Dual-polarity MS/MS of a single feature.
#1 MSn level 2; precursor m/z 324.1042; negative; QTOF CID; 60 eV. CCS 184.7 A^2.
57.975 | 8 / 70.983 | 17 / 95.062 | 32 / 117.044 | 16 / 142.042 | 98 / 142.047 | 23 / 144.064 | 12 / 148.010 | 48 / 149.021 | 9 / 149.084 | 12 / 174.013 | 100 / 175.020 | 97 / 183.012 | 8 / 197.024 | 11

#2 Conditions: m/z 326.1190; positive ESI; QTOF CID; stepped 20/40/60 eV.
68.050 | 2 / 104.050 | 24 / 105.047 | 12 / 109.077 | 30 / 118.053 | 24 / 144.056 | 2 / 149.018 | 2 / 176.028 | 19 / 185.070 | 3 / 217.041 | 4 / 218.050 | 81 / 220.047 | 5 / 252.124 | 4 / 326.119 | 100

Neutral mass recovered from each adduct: 325.1115 from 324.1042 as [M-H]-, 325.1117 from 326.1190 as [M+H]+.
Question: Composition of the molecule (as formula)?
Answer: C15H15N7S
Question: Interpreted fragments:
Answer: from the [M+H]+ precursor, 218.050 C9H8N5S+; 217.041 C9H7N5S+; 109.077 C6H9N2+
Question: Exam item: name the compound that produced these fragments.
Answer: N-[(1,3-dimethyl-1H-pyrazol-4-yl)methyl]-6-(pyridin-3-yl)imidazo[2,1-b][1,3,4]thiadiazol-2-amine
Question: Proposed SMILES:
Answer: Cc1nn(C)cc1CNc1nn2cc(-c3cccnc3)nc2s1
